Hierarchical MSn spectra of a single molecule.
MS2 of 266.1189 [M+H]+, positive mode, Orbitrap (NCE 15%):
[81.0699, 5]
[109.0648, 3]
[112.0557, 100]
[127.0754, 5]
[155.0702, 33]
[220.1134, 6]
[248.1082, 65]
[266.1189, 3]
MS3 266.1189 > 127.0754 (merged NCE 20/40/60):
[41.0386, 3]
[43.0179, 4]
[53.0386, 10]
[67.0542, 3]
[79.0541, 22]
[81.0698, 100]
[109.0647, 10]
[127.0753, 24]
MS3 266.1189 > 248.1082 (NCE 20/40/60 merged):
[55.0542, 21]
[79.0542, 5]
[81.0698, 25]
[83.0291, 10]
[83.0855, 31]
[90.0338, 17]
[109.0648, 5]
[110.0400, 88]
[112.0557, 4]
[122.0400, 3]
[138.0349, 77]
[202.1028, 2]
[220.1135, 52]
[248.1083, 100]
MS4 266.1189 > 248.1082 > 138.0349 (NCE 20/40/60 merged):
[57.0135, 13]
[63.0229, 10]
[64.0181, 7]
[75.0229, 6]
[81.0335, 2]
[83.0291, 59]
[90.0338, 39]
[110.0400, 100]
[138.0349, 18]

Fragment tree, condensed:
C14H17FNO3+ -(C7H6FNO)-> C7H11O2+
C14H17FNO3+ -(H2O)-> C14H15FNO2+ -(C7H10O)-> C7H5FNO+
{"formula": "C14H16FNO3", "name": "2-[(2-fluorophenyl)carbamoyl]cyclohexane-1-carboxylic acid", "smiles": "c1(NC(=O)C2CCCCC2C(=O)O)ccccc1F"}
